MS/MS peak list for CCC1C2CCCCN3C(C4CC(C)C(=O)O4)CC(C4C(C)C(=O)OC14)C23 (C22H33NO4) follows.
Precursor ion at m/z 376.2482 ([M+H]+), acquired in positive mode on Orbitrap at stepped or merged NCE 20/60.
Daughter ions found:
                 n        Product m/z  RelativeIntensity
                 1           376.2478              100.0
                 2           302.2114               17.8
                 3            84.0805                8.2
                 4            55.0177                3.3
                 5            70.0649                3.2
                 6           125.0594                2.1
